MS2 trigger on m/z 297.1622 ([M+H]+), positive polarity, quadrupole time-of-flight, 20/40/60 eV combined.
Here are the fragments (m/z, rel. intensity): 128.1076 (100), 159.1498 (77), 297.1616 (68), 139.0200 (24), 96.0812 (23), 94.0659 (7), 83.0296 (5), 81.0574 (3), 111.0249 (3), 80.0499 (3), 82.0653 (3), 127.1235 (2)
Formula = C15H21FN2O3
Smiles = COC1CC(CN(C)C(=O)c2ccc(F)cc2O)N(C)C1
